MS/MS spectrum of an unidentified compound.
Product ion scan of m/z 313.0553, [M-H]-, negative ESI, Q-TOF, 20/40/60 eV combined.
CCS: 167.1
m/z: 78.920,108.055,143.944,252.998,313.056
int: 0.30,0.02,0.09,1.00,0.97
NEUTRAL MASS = 314.0630
PRECURSOR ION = C13H18BrN2O2-
FRAGMENTS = 252.998 C10H10BrN2O-; 143.944 C4H3BrN-; 78.920 Br-
DIAGNOSTIC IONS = 78.920 = bromide
FORMULA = C13H19BrN2O2
RDBE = 5
GROUPS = amide; piperidine; aryl bromide
SMILES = C1CCN(C(=O)c2cc(Br)c[nH]2)CC1OCCC
